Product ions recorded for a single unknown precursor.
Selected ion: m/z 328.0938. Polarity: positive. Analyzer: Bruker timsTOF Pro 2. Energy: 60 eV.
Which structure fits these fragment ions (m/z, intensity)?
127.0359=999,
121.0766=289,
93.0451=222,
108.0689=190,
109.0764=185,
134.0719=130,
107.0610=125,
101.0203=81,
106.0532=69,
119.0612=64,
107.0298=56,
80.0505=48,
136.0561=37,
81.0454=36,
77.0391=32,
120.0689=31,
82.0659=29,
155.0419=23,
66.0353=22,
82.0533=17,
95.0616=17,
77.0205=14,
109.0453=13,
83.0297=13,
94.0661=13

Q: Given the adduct [M+H]+, what is the neutral mass? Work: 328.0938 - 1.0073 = 327.0865 Da.
67 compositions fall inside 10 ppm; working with C14H15F2N3O2S (+3.7 ppm; RDBE 8).
The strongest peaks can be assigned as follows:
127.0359 C7H5F2+, loss of C7H11N3O2S
109.0764 C6H9N2+, loss of C8H7F2NO2S
93.0451 C5H5N2+, loss of C9H11F2NO2S
77.0391 C6H5+, loss of C8H11F2N3O2S; phenyl
Taken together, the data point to Cc1nccnc1CCNS(=O)(=O)c1ccc(C(F)F)cc1 (C14H15F2N3O2S).
